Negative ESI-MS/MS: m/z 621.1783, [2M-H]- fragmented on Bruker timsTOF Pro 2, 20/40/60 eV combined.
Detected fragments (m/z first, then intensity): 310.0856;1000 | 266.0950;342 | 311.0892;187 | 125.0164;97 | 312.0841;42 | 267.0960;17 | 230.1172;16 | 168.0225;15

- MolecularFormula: C15H18ClNO4
- Annotated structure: Cc1cc(C(=O)NC(C(=O)O)C2CCOCC2)ccc1Cl
